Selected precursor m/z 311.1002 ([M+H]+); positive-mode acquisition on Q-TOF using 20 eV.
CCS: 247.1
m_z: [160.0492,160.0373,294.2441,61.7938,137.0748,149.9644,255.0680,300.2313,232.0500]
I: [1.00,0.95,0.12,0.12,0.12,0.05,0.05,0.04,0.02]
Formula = C15H13F3N2O2
Smiles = COc1ccc(NC(=O)CNc2c(F)cc(F)cc2F)cc1
